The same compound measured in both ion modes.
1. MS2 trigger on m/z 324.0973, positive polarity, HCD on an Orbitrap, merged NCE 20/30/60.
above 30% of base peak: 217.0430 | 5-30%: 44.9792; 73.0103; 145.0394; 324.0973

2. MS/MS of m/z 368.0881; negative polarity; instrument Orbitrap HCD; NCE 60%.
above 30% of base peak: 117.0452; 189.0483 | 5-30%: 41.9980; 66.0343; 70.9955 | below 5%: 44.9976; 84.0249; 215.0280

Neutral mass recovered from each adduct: 323.0900 from 324.0973 as [M+H]+; 323.0899 from 368.0881 as [M+HCOO]-.
What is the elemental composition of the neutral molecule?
C15H15F2N3OS
Major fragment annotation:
from the [M+H]+ precursor, 217.0430 C11H9N2OS+; 145.0394 C8H5N2O+
Annotation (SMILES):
Cc1csc(-c2ccc(NC(=O)N3CCC(F)(F)C3)cc2)n1
